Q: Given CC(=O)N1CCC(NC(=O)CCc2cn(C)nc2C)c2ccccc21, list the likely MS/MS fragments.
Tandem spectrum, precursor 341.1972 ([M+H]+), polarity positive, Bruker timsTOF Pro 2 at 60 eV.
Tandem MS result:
MZ:105.0708 | height:0.07
MZ:109.0770 | height:0.06
MZ:115.0553 | height:0.22
MZ:117.0583 | height:0.34
MZ:130.0661 | height:0.21
MZ:132.0817 | height:1.00
MZ:156.0814 | height:0.04
CCS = 170.1
